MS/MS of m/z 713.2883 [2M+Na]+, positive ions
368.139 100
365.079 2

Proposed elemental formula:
C18H20FN3O3
Can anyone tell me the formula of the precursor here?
C36H40F2N6NaO6+
MS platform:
Bruker timsTOF Pro 2
CE:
40 eV
Collision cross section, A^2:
243.2
